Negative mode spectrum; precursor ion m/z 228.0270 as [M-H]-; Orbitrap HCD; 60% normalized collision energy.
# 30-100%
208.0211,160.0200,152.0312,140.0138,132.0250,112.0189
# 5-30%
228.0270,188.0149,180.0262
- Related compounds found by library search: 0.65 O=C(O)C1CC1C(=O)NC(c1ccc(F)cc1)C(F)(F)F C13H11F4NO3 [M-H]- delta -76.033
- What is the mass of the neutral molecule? 229.0351
- Neutral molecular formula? C10H6F3NO2
- Losses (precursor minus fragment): FH (hydrogen fluoride) to 208.0211
- Identify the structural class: Phenylpropanoids and polyketides / Coumarins and derivatives
- Propose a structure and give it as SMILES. c1cc2c(C(F)(F)F)cc(=O)oc2cc1N
